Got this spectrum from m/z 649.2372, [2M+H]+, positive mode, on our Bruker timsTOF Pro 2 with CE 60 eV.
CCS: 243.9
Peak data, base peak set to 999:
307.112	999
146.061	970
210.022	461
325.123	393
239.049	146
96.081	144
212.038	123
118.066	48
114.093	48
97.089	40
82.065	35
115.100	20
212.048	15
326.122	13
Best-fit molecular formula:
C15H20N2O4S
Deduced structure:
C1C(C)C(CO)CN1S(=O)(=O)c1ccc2c(c1)C(=O)NCC2
